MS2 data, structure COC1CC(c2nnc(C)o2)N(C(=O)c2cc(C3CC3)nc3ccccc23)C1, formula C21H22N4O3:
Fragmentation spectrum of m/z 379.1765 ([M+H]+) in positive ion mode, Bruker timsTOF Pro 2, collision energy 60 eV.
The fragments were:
INTENSE (>30%): m/z 167.072 168.081 [C12H10N+] 169.089 [C12H11N+] 235.123 [C16H15N2+]
MODERATE (5-30%): m/z 140.049 [C10H6N+] 154.065 [C11H8N+] 193.077 [C13H9N2+] 195.092 [C13H11N2+] 208.104 209.107 [C14H13N2+] 211.087 [C13H11N2O+]
CCS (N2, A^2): 186.2
